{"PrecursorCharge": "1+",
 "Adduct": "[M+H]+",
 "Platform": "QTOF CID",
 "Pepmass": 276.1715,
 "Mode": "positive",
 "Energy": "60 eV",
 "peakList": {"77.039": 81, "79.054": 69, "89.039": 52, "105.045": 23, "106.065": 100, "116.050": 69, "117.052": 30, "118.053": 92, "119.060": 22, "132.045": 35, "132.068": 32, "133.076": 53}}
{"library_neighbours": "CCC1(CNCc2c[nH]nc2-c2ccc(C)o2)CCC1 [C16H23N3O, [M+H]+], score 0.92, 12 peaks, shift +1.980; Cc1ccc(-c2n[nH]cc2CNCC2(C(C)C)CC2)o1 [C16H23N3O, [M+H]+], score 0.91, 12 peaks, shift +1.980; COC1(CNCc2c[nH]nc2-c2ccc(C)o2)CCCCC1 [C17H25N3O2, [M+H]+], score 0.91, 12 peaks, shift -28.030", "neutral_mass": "275.1634", "formula": "C15H21N3O2", "precursor_ion": "C15H22N3O2+", "smiles": "Cc1ccc(-c2n[nH]cc2CNCC2(CCO)CC2)o1"}
